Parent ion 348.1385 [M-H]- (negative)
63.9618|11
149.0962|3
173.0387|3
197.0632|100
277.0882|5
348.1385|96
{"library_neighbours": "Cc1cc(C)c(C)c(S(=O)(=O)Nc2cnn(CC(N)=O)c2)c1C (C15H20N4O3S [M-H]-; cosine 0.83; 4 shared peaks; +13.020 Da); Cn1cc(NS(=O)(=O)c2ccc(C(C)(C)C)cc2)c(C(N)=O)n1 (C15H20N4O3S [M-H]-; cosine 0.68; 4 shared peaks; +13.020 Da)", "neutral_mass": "349.1460", "formula": "C17H23N3O3S", "precursor_ion": "C17H22N3O3S-", "smiles": "c1c(NS(=O)(=O)c2ccc(C(C)(C)C)cc2)cnn1C1CCOC1", "instrument": "Orbitrap ID-X", "collision_energy": "merged NCE 20/60"}
